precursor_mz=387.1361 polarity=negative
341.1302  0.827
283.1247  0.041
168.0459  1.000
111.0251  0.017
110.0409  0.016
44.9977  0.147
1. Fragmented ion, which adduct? [M+HCOO]-
2. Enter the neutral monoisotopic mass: 342.1380
3. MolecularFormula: C19H19FN2O3
4. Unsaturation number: 11
5. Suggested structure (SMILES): c1cc(OCC(=O)NC2CCC(=O)NC2c2ccccc2)ccc1F
6. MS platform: Orbitrap ID-X
7. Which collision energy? NCE 20%
